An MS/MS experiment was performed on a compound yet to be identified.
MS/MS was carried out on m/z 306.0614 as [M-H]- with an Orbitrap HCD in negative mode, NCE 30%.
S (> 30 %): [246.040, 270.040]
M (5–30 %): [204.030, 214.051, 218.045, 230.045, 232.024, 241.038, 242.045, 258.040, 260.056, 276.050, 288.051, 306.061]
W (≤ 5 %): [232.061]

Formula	C14H13NO7
Smiles	O=C1NC2C(=CC(O)C(O)C2O)c2cc3c(c(O)c21)OCO3
Name	Narciclasine
